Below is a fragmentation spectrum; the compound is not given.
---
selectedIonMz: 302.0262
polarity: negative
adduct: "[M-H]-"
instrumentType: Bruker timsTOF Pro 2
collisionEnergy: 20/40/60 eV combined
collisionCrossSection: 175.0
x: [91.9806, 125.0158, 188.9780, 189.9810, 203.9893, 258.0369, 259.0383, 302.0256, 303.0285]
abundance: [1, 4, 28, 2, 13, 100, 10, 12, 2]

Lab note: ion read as [M-H]-, so M = 302.0262 + 1.0073 = 303.0335 Da.
10 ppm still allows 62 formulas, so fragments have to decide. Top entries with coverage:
C10H8ClF2N5O2 +0.1 ppm, 92%
C7H11F2N3O6S -0.6 ppm, 92%
C9H8F2N5O3P +0.6 ppm, 92%
C12H14ClNO4S +0.9 ppm, 92%
Product-ion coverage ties C12H14ClNO4S with C10H8ClF2N5O2; formula assigned as C12H14ClNO4S (+0.9 ppm, RDBE 6).
Breaking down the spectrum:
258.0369 C11H13ClNO2S-, loss of carbon dioxide (CO2)
203.9893 C7H7ClNO2S-, loss of C5H6O2
188.9780 C7H6ClO2S-, loss of C5H7NO2
125.0158 C7H6Cl-, loss of C5H7NO4S
Each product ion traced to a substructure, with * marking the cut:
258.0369 *C1CCN(S(=O)(=O)c2cccc(Cl)c2C)C1
203.9893 *N(*)S(=O)(=O)c1cccc(Cl)c1C
188.9780 *S(=O)(=O)c1cccc(Cl)c1C
125.0158 *c1cccc(Cl)c1C
Hence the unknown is Cc1c(Cl)cccc1S(=O)(=O)N1CCC(C(=O)O)C1, corresponding to C12H14ClNO4S.
